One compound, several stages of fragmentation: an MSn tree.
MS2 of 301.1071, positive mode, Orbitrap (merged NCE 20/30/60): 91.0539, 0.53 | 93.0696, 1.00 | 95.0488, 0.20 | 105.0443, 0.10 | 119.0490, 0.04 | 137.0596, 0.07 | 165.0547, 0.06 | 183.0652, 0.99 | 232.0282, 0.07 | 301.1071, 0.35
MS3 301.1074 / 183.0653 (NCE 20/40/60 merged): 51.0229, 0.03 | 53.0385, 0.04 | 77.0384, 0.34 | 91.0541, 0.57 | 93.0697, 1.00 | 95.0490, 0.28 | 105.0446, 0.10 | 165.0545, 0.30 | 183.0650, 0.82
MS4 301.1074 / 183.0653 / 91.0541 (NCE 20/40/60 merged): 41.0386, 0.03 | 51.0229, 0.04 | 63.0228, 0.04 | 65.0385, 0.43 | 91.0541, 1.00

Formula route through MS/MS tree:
C17H17O5+, minus C8H6O gives C9H11O4+, minus C2H4O4 gives C7H7+
Which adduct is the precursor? [M+H]+. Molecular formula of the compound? C17H16O5. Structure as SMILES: O1C(=O)C2C3CC(CC13)C2C(=O)OCC(=O)c1ccccc1.
